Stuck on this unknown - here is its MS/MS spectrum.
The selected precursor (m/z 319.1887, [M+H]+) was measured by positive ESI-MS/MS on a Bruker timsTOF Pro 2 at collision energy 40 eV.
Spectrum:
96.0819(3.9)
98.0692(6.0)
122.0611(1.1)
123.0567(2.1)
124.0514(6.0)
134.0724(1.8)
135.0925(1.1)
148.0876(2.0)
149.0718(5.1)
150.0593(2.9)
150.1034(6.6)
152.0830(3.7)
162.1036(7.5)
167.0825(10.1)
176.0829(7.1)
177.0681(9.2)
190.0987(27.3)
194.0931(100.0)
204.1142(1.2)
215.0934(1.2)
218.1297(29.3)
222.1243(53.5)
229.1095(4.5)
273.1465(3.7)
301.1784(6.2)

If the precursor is [M+H]+, then M = 319.1887 - 1.0073 = 318.1814 Da.
Taking C15H22N6O2 from the 24 candidates at 10 ppm (+3.1 ppm error, RDBE 8).
Explaining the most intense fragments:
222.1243 C11H16N3O2+, loss of C4H7N3
218.1297 C12H16N3O+, loss of C3H7N3O
194.0931 C9H12N3O2+, loss of C6H11N3
190.0987 C10H12N3O+, loss of C5H11N3O
162.1036 C9H12N3+, loss of C6H11N3O2
Assigned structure CCOc1cc(N2CCCC(O)(Cc3nncn3C)C2)ncn1; molecular formula C15H22N6O2.
